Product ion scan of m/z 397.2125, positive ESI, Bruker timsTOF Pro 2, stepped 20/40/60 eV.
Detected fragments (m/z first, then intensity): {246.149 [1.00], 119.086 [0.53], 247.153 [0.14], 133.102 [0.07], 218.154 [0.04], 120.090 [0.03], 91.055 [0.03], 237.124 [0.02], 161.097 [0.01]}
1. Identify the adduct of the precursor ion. [M+H]+
2. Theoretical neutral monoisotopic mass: 396.2049
3. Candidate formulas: C23H28N2O4 (+0.8 ppm), C20H32ClF3O2 (+2.3 ppm), C21H27F3N2O2 (+7.0 ppm), C16H28ClF3N6 (+9.1 ppm); 77 CHNOPSFCl formulas within 10 ppm
4. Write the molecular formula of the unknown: C23H28N2O4
5. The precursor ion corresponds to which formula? C23H29N2O4+
6. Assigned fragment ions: 246.149 C15H20NO2+; 133.102 C10H13+; 119.086 C9H11+
7. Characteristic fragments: 91.055 = benzyl/tropylium
8. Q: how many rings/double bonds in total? 11
9. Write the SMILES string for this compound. CCN(CC(=O)Nc1ccc2c(c1)OCCO2)C(=O)CCc1ccc(C)cc1C
